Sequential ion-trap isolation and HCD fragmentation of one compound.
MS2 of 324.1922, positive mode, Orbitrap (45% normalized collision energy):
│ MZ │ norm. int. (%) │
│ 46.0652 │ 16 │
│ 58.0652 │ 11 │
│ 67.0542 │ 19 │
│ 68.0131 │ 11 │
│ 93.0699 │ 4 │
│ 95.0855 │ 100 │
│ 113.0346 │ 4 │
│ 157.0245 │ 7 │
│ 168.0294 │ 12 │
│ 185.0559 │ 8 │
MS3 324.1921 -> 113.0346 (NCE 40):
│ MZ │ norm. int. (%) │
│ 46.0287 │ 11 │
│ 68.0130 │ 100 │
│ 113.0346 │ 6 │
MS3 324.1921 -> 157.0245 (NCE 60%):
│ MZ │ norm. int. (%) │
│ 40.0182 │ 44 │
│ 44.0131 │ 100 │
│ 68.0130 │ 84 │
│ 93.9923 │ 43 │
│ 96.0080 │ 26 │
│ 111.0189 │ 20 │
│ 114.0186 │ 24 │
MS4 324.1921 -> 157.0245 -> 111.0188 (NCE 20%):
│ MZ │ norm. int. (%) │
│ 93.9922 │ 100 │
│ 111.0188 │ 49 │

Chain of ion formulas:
C16H26N3O4+ -(C12H21NO2)-> C4H5N2O2+
C16H26N3O4+ -(C11H21N)-> C5H5N2O4+ -(CH2O2)-> C4H3N2O2+
Ion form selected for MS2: [M+H]+. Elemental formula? C16H25N3O4. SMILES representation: CCOC(=O)c1cc(C(=O)NCC2(CN(C)C)CCCC2)on1.
